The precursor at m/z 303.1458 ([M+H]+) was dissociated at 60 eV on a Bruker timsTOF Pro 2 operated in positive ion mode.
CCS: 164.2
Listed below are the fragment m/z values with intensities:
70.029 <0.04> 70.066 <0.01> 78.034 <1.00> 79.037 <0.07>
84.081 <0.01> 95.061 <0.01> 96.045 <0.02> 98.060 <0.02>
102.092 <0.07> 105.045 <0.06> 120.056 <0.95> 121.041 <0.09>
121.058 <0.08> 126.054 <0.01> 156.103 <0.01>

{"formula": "C15H18N4O3", "smiles": "CC1COCCN1C(=O)CCc1nc(-c2ccccn2)no1"}
